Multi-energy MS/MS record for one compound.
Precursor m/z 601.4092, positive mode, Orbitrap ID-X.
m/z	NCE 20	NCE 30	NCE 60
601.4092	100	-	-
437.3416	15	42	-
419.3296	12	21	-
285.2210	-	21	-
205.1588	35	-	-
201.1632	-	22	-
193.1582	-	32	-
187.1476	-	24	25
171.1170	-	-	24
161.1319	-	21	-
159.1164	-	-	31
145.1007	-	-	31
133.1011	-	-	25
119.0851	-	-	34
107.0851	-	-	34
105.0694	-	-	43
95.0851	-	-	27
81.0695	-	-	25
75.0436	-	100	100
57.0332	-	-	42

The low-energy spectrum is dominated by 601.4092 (C36H57O7+), the high-energy spectrum by 75.0436 (C3H7O2+).
adduct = [M+H-H2O]+
formula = C36H58O8
class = Prenol lipids
smiles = CC1OC(OC2CCC3(C)C(CCC4(C)C3C=CC35OCC6(CCC(C)(C)CC63)C(O)CC45C)C2(C)CO)C(O)C(O)C1O
